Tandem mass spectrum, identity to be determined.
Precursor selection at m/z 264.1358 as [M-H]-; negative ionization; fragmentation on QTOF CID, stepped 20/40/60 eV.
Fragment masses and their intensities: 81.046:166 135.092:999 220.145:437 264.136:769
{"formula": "C13H19N3O3", "groups": "carboxylic acid; lactam; imidazole", "smiles": "CCCN1C(=O)CCC(C(=O)O)C1c1cncn1C"}
